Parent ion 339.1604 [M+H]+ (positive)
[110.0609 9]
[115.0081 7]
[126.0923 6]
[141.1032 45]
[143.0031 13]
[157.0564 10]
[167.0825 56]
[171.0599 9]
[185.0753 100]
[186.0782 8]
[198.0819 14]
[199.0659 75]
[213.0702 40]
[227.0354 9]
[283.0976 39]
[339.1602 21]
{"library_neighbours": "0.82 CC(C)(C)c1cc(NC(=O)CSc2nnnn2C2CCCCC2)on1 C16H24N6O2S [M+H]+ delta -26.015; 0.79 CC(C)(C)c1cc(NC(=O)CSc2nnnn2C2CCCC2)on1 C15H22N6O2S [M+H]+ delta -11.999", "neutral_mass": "338.1525", "formula": "C14H22N6O2S", "smiles": "CC(C)Cn1nnnc1SCC(=O)Nc1cc(C(C)(C)C)no1", "instrument": "Bruker timsTOF Pro 2", "collision_energy": "stepped 20/40/60 eV", "ccs": "187.7"}
